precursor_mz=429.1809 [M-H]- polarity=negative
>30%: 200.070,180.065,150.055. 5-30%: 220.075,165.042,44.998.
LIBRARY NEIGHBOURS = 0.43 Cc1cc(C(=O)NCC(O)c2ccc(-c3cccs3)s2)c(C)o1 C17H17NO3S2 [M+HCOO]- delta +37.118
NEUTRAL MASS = 430.1893
FORMULA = C26H26N2O4
PRECURSOR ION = C26H25N2O4-
FRAGMENTS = 220.075 C15H10NO-, 200.070 C12H10NO2-, 180.065 C9H10NO3-, 165.042 C8H7NO3-, 150.055 C8H8NO2-
SMILES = COc1ccc(OCC(=O)NCC(c2ccc(OC)cc2)c2c[nH]c3ccccc23)cc1
INSTRUMENT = Orbitrap ID-X
COLLISION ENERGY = NCE 30%
